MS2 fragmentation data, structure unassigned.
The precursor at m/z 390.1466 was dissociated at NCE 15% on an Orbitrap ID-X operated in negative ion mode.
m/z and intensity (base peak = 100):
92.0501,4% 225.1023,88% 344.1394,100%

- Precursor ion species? [M+HCOO]-
- Molecular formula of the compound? C21H19N3O2
- Structure, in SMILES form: c1(N(C)C(=O)c2cccc(NC(=O)Nc3ccccc3)c2)ccccc1
